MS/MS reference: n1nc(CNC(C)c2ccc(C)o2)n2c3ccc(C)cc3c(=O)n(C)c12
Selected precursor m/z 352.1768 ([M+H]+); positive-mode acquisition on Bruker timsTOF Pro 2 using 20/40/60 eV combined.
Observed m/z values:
M 5–30 %: m/z 79.055 [C6H7+],81.070 [C6H9+],146.062,159.056,244.123,352.178 [C19H22N5O2+]
S > 30 %: m/z 109.065 [C7H9O+],215.094 [C11H11N4O+]
Ion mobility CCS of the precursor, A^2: 257.8
